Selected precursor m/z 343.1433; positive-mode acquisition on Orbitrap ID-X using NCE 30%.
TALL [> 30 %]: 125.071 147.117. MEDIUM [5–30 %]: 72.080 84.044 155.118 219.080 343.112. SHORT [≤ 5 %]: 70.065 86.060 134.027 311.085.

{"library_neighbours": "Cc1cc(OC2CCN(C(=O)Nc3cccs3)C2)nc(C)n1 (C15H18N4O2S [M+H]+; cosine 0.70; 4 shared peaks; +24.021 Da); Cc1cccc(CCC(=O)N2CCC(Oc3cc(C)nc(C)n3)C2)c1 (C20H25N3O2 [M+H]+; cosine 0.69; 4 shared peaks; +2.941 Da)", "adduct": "[M+H]+", "formula": "C14H22N4O4S", "smiles": "Cc1cc(OC2CCN(S(=O)(=O)N3CCOCC3)C2)nc(C)n1", "name": "4-({3-[(2,6-dimethylpyrimidin-4-yl)oxy]pyrrolidin-1-yl}sulfonyl)morpholine"}
